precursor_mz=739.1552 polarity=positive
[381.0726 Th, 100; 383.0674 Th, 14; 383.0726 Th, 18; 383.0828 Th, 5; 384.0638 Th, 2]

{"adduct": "[2M+Na]+", "formula": "C17H15ClN4O3", "fragments": "381.0726 C17H15ClN4NaO3+", "smiles": "COc1ncccc1C(=O)NCCc1nc(-c2ccc(Cl)cc2)no1", "instrument": "Bruker timsTOF Pro 2", "collision_energy": "40 eV", "ccs": "253.7"}
